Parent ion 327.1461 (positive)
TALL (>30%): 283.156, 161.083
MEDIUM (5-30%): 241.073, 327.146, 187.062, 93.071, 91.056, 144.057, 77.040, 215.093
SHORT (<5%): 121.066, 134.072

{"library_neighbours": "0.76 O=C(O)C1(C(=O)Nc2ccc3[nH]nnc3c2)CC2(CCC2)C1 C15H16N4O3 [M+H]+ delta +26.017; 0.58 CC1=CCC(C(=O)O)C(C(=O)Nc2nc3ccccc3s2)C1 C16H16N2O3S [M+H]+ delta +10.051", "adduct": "[M+H]+", "neutral_mass": "326.1379", "formula": "C17H18N4O3", "neutral_losses": "CO2 (carbon dioxide) to 283.156", "smiles": "O=C(O)C1(C(=O)Nc2cccc(-c3nnc[nH]3)c2)CC2(CCC2)C1", "instrument": "Bruker timsTOF Pro 2", "collision_energy": "20/40/60 eV combined", "ccs": "187.0"}
